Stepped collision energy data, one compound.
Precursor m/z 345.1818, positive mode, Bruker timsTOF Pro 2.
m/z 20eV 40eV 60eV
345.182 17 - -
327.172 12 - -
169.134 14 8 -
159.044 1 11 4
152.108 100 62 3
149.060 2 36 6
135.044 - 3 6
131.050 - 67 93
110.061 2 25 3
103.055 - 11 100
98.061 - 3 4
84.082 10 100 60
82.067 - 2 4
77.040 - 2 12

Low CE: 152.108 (C9H14NO+) most intense. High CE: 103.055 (C8H7+) most intense.
{"adduct": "[M+H]+", "fragments": "327.172 C19H23N2O3+; 169.134 C9H17N2O+; 159.044 C10H7O2+; 152.108 C9H14NO+; 149.060 C9H9O2+; 131.050 C9H7O+; 110.061 C6H8NO+; 103.055 C8H7+", "formula": "C19H24N2O4", "smiles": "O=C(O)c1ccccc1CCC(=O)NC1CCN(C(=O)C2CC2)CC1"}
